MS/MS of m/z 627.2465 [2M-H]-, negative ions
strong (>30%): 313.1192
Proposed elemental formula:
C17H18N2O4
Which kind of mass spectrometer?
Bruker timsTOF Pro 2
Collision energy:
20 eV
CCS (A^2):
248.1
